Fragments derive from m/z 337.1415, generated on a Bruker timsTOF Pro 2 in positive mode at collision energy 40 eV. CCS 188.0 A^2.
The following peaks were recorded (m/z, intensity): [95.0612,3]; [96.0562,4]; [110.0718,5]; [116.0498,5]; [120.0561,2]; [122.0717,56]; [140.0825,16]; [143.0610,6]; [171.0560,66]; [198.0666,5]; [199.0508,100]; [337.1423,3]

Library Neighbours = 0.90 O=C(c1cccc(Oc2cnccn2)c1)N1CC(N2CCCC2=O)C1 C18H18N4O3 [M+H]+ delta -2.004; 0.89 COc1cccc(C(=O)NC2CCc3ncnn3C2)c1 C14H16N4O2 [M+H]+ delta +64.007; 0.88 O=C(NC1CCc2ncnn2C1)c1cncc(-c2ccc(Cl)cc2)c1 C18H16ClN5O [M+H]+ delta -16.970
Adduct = [M+H]+
Neutral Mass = 336.1335
Candidate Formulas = C17H16N6O2 (+2.2 ppm), C14H20N6O2S (-7.8 ppm), C19H25ClOS (+8.2 ppm), C12H24F3O5P (+8.6 ppm), C17H18F6 (+8.8 ppm); 67 CHNOPSFCl formulas within 10 ppm
Formula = C17H16N6O2
Fragments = 199.0508 C11H7N2O2+, 171.0560 C10H7N2O+, 122.0717 C6H8N3+
Smiles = O=C(NC1CCc2ncnn2C1)c1cccc(Oc2cnccn2)c1
